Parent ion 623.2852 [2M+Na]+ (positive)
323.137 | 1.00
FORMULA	C17H20N2O3
FRAGMENTS	323.137 C17H20N2NaO3+
INSTRUMENT	Bruker timsTOF Pro 2
COLLISION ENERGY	20 eV
CCS	231.3
